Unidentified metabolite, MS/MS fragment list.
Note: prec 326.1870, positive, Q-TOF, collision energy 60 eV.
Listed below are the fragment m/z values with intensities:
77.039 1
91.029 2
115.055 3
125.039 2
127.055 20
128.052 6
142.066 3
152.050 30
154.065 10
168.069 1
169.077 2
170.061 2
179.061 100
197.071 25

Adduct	[M+H]+
Formula	C19H23N3O2
Groups	urea, benzene ring, pyridine, morpholine
Smiles	CC1CN(C(=O)Nc2cccnc2-c2ccccc2)CC(C)(C)O1
